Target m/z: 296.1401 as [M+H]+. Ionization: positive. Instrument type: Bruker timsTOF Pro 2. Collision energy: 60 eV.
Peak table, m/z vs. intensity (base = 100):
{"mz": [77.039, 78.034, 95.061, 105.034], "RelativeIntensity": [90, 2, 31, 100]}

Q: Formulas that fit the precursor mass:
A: C10H17N9S (+0.2 ppm), C12H20F3N3S (-0.6 ppm), C17H17N3O2 (+2.5 ppm); 23 CHNOPSFCl formulas within 10 ppm
Q: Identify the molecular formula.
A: C17H17N3O2
Q: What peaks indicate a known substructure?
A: 105.034 = benzoyl; 77.039 = phenyl
Q: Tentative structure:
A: O=C(Nc1ccncc1)C1CCCN1C(=O)c1ccccc1
